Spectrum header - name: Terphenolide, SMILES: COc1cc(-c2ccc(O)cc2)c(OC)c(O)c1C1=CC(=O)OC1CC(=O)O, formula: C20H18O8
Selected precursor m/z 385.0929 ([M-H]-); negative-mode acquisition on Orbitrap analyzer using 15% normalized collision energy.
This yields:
Product m/z: 267.1015,297.1117,311.0550,326.0779,341.1008
I(rel): 0.151,0.033,0.021,0.049,1.000
label: C17H15O3-,C18H17O4-,C17H11O6-,C18H14O6-,C19H17O6-
